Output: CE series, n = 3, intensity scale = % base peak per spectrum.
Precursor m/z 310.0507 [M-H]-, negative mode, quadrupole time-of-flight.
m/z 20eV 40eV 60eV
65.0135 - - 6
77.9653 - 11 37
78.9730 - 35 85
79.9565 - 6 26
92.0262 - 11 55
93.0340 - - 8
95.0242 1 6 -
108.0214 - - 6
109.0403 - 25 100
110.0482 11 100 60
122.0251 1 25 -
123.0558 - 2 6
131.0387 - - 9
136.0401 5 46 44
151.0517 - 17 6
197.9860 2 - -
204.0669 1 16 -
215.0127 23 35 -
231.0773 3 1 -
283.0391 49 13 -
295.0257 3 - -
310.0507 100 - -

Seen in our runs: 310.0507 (C12H12N3O5S-) tops the low-energy scan, 109.0403 (C5H5N2O-) tops the high-energy scan.
1. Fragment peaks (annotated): 215.0127 C7H7N2O4S-, 136.0401 C7H6NO2-, 122.0251 C6H4NO2-, 110.0482 C5H6N2O-, 109.0403 C5H5N2O-, 79.9565 O3S-, 78.9730 HNO2S-, 77.9653 NO2S-
2. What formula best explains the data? C12H13N3O5S
3. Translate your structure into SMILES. Cc1noc(NS(=O)(=O)Cc2cccc([N+](=O)[O-])c2)c1C
